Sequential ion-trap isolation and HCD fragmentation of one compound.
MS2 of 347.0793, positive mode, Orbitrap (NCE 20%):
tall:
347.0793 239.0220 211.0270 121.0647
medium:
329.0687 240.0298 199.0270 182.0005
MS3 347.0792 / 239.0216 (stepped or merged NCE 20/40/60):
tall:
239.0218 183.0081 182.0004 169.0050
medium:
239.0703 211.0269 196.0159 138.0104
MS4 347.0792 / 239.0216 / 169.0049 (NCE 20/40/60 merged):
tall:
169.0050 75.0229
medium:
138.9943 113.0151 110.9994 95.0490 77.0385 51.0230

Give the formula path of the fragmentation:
C17H16ClN2O4+, minus C7H8O gives C10H8ClN2O3+
{"adduct": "[M+H]+", "formula": "C17H15ClN2O4", "smiles": "Cc1ccc(OCC(=O)NN=Cc2cc3c(cc2Cl)OCO3)cc1"}
